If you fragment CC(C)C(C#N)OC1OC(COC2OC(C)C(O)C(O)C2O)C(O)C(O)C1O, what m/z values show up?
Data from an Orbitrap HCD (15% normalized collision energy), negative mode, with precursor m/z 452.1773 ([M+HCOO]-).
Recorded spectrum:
44.998 | 4.2 (CHO2-)
103.040 | 3.2 (C4H7O3-)
125.024 | 3.4 (C6H5O3-)
163.061 | 10.5 (C6H11O5-)
307.102 | 42.5
334.112 | 2.5
406.169 | 100.0
452.175 | 14.4
